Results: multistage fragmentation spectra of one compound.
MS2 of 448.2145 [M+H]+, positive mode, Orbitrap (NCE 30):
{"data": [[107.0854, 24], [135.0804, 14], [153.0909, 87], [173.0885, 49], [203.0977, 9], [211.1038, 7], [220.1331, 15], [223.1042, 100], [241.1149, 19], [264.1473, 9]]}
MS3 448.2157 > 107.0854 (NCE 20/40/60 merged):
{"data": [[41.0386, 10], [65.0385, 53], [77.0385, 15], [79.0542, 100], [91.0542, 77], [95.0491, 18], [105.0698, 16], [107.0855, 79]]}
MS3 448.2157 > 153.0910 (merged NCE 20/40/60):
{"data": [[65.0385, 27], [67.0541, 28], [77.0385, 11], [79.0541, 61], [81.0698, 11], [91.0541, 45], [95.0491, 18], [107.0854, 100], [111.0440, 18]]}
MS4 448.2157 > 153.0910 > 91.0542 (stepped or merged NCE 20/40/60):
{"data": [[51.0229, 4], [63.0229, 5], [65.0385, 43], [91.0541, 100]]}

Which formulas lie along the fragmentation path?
C22H28F2N5O3+ -(C14H17F2N5O3)-> C8H11+
C22H28F2N5O3+ -(C13H15F2N5O)-> C9H13O2+ -(C2H6O2)-> C7H7+
1. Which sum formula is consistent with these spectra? C22H27F2N5O3
2. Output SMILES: CC(F)(F)c1ccc(Cn2cc(CCNC(=O)C34CCC(C(=O)O)(CC3)CC4)nn2)nc1
